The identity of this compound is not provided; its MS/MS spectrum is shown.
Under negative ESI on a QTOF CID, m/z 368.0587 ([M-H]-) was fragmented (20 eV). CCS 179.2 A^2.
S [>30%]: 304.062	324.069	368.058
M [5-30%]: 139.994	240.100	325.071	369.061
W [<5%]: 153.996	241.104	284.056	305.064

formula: C14H15F4NO4S
rdbe: 6
smiles: O=C(O)c1ccc(S(=O)(=O)NC2CCCCC2C(F)(F)F)c(F)c1
name: 3-fluoro-4-{[2-(trifluoromethyl)cyclohexyl]sulfamoyl}benzoic acid
